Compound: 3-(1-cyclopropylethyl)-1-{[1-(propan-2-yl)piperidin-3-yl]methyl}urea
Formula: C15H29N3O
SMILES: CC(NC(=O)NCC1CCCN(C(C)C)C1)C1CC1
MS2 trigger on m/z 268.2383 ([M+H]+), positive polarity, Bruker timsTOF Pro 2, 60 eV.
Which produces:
High, > 30 % at m/z 79.055,86.097,96.081,98.097,141.103.
Mid, 5–30 % at m/z 80.050,81.058,81.070,82.065,83.074,84.081,140.144.
CCS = 171.7
